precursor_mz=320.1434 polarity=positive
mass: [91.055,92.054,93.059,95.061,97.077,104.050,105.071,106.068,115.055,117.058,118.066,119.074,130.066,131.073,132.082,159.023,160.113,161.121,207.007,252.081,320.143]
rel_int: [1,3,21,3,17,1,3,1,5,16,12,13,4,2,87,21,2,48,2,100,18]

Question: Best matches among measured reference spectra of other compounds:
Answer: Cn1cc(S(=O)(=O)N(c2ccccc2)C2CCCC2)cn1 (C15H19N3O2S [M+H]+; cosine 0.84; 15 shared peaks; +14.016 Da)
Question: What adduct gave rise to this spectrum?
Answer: [M+H]+
Question: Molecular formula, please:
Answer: C16H21N3O2S
Question: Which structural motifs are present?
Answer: aniline nitrogen, sulfonamide, benzene ring, imidazole
Question: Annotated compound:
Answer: N-cyclopentyl-1,2-dimethyl-N-phenyl-1H-imidazole-4-sulfonamide
Question: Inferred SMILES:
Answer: Cc1nc(S(=O)(=O)N(c2ccccc2)C2CCCC2)cn1C
Question: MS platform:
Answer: Bruker timsTOF Pro 2
Question: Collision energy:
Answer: 20/40/60 eV combined
Question: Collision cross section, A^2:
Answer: 176.1
